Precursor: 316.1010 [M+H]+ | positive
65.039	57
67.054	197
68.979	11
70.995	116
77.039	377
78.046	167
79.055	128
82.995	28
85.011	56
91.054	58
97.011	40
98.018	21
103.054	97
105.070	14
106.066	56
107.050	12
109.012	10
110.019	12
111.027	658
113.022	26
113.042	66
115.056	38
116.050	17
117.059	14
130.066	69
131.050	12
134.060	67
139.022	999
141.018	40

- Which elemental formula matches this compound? C17H17NO3S
- What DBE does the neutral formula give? 10
- In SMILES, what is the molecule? s1c(C)cc(C(=O)Nc2ccc(C3CC3C(=O)O)cc2)c1C
- MS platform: Bruker timsTOF Pro 2
- Energy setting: 60 eV
- CCS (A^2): 183.9
